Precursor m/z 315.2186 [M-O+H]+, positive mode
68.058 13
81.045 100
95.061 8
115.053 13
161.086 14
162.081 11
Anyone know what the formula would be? C18H26N4O2
Exercise: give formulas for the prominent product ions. 162.081 C9H10N2O+; 161.086 C10H11NO+; 95.061 C5H7N2+; 81.045 C4H5N2+
2D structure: CCn1c(C)cc(C(=O)NCC2CCOC2c2cnn(C)c2)c1C
Which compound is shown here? rac-1-ethyl-2,5-dimethyl-N-{[(2R,3S)-2-(1-methyl-1H-pyrazol-4-yl)oxolan-3-yl]methyl}-1H-pyrrole-3-carboxamide
Which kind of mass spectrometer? Bruker timsTOF Pro 2
CE: 60 eV
CCS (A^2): 176.5
